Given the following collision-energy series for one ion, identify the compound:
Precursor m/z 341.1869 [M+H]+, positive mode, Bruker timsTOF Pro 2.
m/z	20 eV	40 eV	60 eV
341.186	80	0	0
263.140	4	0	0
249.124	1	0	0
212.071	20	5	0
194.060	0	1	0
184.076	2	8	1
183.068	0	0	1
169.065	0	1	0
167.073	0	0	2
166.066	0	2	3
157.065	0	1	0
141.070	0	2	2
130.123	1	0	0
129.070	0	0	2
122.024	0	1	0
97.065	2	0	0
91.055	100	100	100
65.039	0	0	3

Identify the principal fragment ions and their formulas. 212.071 C13H10NO2+; 91.055 C7H7+. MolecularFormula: C20H24N2O3. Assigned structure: CN(CC1CCCOC1)C(=O)c1ccnc(OCc2ccccc2)c1.
